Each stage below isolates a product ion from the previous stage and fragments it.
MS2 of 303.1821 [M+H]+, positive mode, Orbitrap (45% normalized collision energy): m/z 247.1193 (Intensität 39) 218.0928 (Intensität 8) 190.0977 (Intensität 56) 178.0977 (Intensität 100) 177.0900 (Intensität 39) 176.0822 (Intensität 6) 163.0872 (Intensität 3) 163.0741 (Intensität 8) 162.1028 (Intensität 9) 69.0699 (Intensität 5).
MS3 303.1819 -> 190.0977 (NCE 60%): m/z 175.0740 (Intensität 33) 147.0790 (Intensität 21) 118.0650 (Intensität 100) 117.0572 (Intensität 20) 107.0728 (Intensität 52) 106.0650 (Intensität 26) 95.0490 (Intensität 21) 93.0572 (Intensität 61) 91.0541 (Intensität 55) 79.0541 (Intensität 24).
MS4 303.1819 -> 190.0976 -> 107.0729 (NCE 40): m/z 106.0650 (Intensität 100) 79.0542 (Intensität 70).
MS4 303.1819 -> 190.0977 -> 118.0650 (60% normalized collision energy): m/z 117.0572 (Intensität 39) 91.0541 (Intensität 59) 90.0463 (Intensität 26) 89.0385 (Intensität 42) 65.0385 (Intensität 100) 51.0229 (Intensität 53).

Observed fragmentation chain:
C16H23N4O2+ -(C6H11NO)-> C10H12N3O+ -(C3H3N2O)-> C7H9N+
{"formula": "C16H22N4O2", "smiles": "O=C(COc1nn(C)c2nc(C)cc(C)c12)N1CCC1(C)C"}
